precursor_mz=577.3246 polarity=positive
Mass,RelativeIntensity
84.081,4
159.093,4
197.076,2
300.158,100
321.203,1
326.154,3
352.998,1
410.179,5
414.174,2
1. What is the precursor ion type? [2M+Na]+
2. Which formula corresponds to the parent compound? C16H23NO3
3. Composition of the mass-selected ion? C32H46N2NaO6+
4. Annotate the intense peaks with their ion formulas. 300.158 C16H23NNaO3+; 84.081 C5H10N+
5. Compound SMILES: COCc1cccc(CC(=O)NC2CCC2COC)c1
6. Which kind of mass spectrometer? Bruker timsTOF Pro 2
7. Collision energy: 40 eV
8. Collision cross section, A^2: 232.3
